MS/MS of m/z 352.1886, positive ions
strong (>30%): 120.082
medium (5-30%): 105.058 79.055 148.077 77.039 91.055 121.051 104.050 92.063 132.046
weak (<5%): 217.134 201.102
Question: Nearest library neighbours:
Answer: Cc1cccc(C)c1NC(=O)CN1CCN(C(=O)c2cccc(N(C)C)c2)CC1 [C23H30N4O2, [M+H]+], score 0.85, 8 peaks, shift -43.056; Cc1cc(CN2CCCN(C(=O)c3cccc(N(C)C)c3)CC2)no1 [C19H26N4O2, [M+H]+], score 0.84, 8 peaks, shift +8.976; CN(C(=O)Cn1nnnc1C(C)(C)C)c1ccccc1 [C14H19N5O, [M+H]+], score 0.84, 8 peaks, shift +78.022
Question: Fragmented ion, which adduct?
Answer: [M+H]+
Question: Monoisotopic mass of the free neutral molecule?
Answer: 351.1808
Question: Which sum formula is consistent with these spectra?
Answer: C18H21N7O
Question: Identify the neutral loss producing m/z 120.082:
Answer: C10H12N6O
Question: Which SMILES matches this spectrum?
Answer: n1ncn2nc(N3CCN(C(=O)c4cccc(N(C)C)c4)CC3)ccc12
Question: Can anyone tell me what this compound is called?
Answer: N,N-dimethyl-3-(4-{[1,2,4]triazolo[4,3-b]pyridazin-6-yl}piperazine-1-carbonyl)aniline
Question: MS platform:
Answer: Bruker timsTOF Pro 2
Question: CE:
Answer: 60 eV
Question: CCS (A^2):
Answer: 171.8
